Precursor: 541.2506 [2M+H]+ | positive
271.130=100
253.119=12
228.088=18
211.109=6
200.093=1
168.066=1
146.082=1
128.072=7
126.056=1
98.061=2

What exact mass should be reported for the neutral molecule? 270.1216. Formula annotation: C12H18N2O5. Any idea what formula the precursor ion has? C24H37N4O10+. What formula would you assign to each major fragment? 271.130 C12H19N2O5+, 253.119 C12H17N2O4+, 228.088 C10H14NO5+, 211.109 C10H15N2O3+, 128.072 C6H10NO2+. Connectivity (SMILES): CN1CC(C(=O)N2CCOC(CC(=O)O)C2)CC1=O. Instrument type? Bruker timsTOF Pro 2. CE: 20/40/60 eV combined. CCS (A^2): 219.0.
